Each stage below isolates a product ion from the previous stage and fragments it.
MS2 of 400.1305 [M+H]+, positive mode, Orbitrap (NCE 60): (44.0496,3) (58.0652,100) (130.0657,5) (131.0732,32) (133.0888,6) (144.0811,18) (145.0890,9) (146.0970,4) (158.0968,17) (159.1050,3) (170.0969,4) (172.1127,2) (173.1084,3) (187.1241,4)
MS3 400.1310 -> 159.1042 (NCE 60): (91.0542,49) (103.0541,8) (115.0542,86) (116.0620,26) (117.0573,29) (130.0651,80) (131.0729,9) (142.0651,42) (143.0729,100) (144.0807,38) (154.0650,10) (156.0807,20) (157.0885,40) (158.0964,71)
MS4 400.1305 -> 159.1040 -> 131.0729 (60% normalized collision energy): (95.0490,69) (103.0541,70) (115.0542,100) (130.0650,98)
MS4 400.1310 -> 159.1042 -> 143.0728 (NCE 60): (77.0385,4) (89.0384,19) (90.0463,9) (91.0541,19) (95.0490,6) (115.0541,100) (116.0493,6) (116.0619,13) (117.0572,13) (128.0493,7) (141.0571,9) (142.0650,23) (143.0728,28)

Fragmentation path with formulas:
C18H21F3N3O2S+ -(C7H8F3N2O2S)-> C11H13N+ -(C2H4)-> C9H9N+
C18H21F3N3O2S+ -(C7H8F3N2O2S)-> C11H13N+ -(CH4)-> C10H9N+
Q: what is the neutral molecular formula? C18H20F3N3O2S. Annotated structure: Cc1ccc2c(c1)C1CN(C)CCC1N2S(=O)(=O)c1c[nH]c(C(F)(F)F)c1.
